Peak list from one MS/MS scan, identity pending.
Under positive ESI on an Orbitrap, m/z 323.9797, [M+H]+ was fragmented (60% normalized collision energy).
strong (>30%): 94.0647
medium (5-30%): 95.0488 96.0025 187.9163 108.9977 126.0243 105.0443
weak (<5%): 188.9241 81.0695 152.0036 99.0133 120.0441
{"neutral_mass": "322.9728", "precursor_ion": "C12H11BrN3OS+", "fragments": "188.9241 C5H4BrNS+, 187.9163 C5H3BrNS+, 152.0036 C6H4N2OS+, 126.0243 C5H6N2S+, 108.9977 C5H3NS+, 105.0443 C6H5N2+, 94.0647 C6H8N+", "formula": "C12H10BrN3OS", "rdbe": "9", "groups": "urea, benzene ring, thiophene, aryl bromide", "smiles": "O=C(NN=Cc1ccc(Br)s1)Nc1ccccc1"}
